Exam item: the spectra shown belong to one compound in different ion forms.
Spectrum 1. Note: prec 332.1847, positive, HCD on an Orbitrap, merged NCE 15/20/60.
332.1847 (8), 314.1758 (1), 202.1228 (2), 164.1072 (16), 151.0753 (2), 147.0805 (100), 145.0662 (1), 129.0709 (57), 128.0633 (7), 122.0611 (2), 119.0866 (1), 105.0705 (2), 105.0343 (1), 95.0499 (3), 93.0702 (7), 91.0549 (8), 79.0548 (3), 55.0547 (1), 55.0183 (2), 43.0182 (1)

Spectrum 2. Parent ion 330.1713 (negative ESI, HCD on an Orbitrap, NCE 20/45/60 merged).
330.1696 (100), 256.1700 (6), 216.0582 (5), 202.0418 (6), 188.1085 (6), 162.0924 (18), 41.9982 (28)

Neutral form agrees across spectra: 331.1774 from 332.1847 as [M+H]+; 331.1786 from 330.1713 as [M-H]-.
{"formula": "C19H25NO4", "fragments": "from the [M+H]+ precursor, 129.0709 C10H9+; 128.0633 C10H8+; 93.0702 C7H9+; 91.0549 C7H7+; 79.0548 C6H7+", "smiles": "CC(C)c1ccccc1C(=O)NC1CCOC2(C1)CC(C(=O)O)C2"}
